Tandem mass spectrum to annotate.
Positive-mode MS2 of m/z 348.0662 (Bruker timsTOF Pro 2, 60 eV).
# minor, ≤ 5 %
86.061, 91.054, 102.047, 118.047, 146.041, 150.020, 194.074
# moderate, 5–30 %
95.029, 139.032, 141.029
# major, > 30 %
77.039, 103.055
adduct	[M+H]+
formula	C14H18ClNO5S
smiles	CC(c1ccc(Cl)cc1)N(C)C(=O)CS(=O)(=O)C(C)C(=O)O
